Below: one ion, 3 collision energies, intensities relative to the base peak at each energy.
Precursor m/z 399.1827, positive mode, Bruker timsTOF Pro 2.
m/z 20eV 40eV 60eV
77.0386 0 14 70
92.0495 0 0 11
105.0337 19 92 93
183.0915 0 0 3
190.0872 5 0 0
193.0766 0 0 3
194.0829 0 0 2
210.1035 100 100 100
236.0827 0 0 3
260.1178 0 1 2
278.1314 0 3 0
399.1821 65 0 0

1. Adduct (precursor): [M+H]+
2. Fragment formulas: 210.1035 C13H12N3+; 105.0337 C7H5O+; 92.0495 C6H6N+; 77.0386 C6H5+
3. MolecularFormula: C24H22N4O2
4. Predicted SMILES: O=C(CCCNC(=O)c1ccccc1)Nc1ccccc1-c1nc2ccccc2[nH]1
5. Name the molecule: N-[2-(1H-1,3-benzodiazol-2-yl)phenyl]-4-(phenylformamido)butanamide
